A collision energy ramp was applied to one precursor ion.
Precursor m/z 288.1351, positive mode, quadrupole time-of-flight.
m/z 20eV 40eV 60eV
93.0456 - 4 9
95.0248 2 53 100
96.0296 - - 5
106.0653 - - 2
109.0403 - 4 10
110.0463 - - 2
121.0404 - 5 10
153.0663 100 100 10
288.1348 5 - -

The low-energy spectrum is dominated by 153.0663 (C7H9N2O2+), the high-energy spectrum by 95.0248 (C4H3N2O+).
1. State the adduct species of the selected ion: [M+H]+
2. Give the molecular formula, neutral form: C15H17N3O3
3. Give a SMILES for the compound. c1cc(C(=O)N2CCOc3ccccc32)nn1CCOC
